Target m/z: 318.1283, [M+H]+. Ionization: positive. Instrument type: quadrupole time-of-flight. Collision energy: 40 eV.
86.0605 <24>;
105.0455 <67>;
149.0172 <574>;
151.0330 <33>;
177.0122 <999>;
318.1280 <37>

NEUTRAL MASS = 317.1198
CANDIDATE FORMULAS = C24H15N (+1.8 ppm), C16H19N3O2S (+3.9 ppm), C8H15F4N7O2 (-4.1 ppm), C11H25FNO4PS (-5.0 ppm); 50 CHNOPSFCl formulas within 10 ppm
FORMULA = C16H19N3O2S
PRECURSOR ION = C16H20N3O2S+
RDBE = 9
SMILES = Nc1c(C(=O)N2CCOCC2CC2CC2)sc2ncccc12
